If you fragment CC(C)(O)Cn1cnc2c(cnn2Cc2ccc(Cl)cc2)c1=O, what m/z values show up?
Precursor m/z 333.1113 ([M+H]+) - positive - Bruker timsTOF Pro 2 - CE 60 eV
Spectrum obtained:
big peaks (over 30%):
125.0155 [C7H6Cl+]
mid-size peaks (5 to 30%):
98.9999	89.0390 [C7H5+]
CCS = 180.7
